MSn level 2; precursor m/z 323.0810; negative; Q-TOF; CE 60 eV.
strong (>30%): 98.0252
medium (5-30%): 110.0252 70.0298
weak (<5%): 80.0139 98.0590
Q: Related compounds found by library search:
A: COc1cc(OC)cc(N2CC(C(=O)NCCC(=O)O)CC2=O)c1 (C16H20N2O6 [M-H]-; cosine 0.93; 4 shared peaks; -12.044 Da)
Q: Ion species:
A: [M-H]-
Q: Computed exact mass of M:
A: 324.0877
Q: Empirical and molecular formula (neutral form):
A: C15H17ClN2O4
Q: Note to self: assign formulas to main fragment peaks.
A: 110.0252 C5H4NO2-; 98.0252 C4H4NO2-; 70.0298 C3H4NO-
Q: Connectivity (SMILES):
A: Cc1ccc(Cl)cc1N1CC(C(=O)NCCC(=O)O)CC1=O
